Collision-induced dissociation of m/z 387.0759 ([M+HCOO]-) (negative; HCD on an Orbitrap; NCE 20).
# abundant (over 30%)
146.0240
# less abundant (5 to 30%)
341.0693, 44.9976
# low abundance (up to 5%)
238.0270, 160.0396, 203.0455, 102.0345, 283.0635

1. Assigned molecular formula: C18H15ClN2O3
2. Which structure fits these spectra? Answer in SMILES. N#Cc1ccc(C(=O)OCC(=O)NCCc2ccc(Cl)cc2)cc1
